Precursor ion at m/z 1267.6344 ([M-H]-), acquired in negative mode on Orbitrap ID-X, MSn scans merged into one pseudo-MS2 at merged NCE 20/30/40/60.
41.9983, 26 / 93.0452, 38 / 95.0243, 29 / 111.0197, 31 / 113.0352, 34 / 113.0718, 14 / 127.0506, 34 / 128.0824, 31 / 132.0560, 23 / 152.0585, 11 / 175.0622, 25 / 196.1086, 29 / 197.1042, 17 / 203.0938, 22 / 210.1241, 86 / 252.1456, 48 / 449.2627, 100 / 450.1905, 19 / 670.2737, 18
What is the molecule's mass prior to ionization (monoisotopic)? 1268.6414. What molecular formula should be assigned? C59H84N18O14. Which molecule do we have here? goserelin. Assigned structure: CC(C)CC(NC(=O)C(COC(C)(C)C)NC(=O)C(Cc1ccc(O)cc1)NC(=O)C(CO)NC(=O)C(Cc1c[nH]c2ccccc12)NC(=O)C(Cc1cnc[nH]1)NC(=O)C1CCC(=O)N1)C(=O)NC(CCCN=C(N)N)C(=O)N1CCCC1C(=O)NNC(N)=O.
